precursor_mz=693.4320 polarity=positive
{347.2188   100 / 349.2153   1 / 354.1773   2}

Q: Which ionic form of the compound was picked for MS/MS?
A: [2M+H]+
Q: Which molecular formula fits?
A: C17H26N6O2
Q: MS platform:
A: Bruker timsTOF Pro 2
Q: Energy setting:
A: 20 eV
Q: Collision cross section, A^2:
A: 252.6
